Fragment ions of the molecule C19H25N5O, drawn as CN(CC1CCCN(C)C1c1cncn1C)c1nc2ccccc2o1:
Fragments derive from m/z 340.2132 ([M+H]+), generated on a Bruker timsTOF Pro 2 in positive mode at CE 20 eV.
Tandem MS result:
(83.061, 0.038) [C4H7N2+]
(110.097, 0.357) [C7H12N+]
(135.092, 0.033) [C8H11N2+]
(149.072, 0.022) [C8H9N2O+]
(149.108, 0.031) [C9H13N2+]
(161.071, 0.260) [C9H9N2O+]
(161.108, 0.027) [C10H13N2+]
(192.150, 0.751) [C11H18N3+]
(299.187, 0.033) [C17H23N4O+]
(309.171, 0.235) [C18H21N4O+]
(340.214, 1.000) [C19H26N5O+]
CCS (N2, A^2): 178.6
